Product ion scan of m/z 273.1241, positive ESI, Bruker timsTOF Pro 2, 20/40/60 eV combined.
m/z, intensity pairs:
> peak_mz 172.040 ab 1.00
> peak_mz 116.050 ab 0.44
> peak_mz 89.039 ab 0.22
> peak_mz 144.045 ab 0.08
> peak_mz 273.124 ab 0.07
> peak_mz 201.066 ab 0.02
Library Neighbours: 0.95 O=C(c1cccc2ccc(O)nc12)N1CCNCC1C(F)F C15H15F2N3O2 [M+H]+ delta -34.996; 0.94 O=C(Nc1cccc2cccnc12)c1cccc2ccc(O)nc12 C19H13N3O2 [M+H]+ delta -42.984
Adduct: [M+H]+
Formula: C15H16N2O3
Rdbe: 9
Smiles: COCC1CCN1C(=O)c1cccc2ccc(O)nc12
Name: 8-[2-(methoxymethyl)azetidine-1-carbonyl]quinolin-2-ol
